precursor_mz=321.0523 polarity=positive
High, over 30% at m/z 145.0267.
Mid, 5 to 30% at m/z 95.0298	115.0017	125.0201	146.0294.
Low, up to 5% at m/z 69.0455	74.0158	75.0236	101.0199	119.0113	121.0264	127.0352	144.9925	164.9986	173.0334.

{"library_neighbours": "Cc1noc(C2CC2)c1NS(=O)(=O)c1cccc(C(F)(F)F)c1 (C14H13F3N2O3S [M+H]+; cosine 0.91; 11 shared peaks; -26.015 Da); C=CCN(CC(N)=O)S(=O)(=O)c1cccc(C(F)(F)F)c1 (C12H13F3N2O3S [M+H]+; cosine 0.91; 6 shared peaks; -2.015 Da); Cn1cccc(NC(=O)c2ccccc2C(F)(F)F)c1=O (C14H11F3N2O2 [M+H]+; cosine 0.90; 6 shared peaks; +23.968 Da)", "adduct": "[M+H]+", "candidate_formulas": "C12H11F3N2O3S (+2.4 ppm), C18H12N2S2 (+2.6 ppm), C10H16F3O4PS (-2.7 ppm), C8H18FN2O4PS2 (+6.4 ppm), C10H18Cl2O7 (+6.5 ppm); 94 CHNOPSFCl formulas within 10 ppm", "formula": "C12H11F3N2O3S", "fragments": "145.0267 C7H4F3+; 125.0201 C7H3F2+", "groups": "sulfonamide; benzene ring; trifluoromethyl", "smiles": "Cc1noc(C)c1NS(=O)(=O)c1ccc(C(F)(F)F)cc1", "name": "N-(3,5-dimethyl-1,2-oxazol-4-yl)-4-(trifluoromethyl)benzene-1-sulfonamide", "instrument": "Bruker timsTOF Pro 2", "collision_energy": "60 eV", "ccs": "166.7"}
